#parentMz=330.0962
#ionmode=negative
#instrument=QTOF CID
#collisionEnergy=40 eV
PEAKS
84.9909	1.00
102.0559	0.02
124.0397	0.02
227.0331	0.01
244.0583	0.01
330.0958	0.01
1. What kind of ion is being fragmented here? [M-H]-
2. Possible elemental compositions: C15H16F3NO4 (+1.0 ppm), C13H18F5NOS (+1.7 ppm), C10H17ClF3N5O2 (+3.6 ppm), C9H17F3N5O3P (+4.1 ppm), C13H13F4N5O (-6.5 ppm); 64 CHNOPSFCl formulas within 10 ppm
3. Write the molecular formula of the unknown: C15H16F3NO4
4. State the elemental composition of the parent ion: C15H15F3NO4-
5. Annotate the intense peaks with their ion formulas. 84.9909 CF3O-
6. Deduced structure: O=C(O)CCCNC(=O)C1CC1c1ccccc1OC(F)(F)F
